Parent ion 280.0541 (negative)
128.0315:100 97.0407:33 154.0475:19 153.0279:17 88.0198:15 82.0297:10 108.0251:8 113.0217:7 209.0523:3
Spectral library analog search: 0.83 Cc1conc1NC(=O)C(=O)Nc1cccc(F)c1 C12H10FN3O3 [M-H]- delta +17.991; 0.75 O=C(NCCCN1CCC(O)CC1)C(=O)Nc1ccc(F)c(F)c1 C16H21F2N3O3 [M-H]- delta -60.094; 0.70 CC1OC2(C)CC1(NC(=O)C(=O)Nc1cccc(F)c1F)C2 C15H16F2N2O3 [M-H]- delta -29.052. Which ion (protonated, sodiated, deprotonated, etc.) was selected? [M-H]-. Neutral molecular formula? C12H9F2N3O3. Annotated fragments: 153.0279 C7H3F2N2-, 128.0315 C6H4F2N-, 113.0217 C6H3F2-, 108.0251 C6H3FN-, 97.0407 C4H5N2O-, 88.0198 C6H2N-, 82.0297 C4H4NO-. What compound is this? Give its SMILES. Cc1cc(NC(=O)C(=O)Nc2ccc(F)c(F)c2)no1. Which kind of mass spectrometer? Bruker timsTOF Pro 2. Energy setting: 40 eV. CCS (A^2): 161.1.
